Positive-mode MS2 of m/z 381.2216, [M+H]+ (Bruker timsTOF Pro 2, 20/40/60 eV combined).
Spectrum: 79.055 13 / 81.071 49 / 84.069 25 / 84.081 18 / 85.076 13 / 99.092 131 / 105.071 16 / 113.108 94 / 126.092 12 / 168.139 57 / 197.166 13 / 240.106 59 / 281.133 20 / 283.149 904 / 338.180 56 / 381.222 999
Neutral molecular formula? C20H32N2O3S. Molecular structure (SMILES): C1CN(C(=O)CCC(C)C)CCN1CCS(=O)(=O)c1cc(C)ccc1C. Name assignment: 1-{4-[2-(2,5-dimethylbenzenesulfonyl)ethyl]piperazin-1-yl}-4-methylpentan-1-one.
